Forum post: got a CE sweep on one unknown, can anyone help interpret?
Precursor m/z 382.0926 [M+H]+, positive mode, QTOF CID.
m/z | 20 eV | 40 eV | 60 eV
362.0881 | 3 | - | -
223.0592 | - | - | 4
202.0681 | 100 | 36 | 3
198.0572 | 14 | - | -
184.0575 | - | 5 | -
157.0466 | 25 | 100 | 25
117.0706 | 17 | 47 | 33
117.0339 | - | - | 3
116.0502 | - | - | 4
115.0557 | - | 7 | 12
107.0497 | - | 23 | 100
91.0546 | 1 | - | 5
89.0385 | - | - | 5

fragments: 157.0466 C8H7F2O+, 107.0497 C7H7O+
formula: C18H17F2NO4S
smiles: O=C(Cc1ccc(OC(F)F)cc1)NC1CS(=O)(=O)Cc2ccccc21
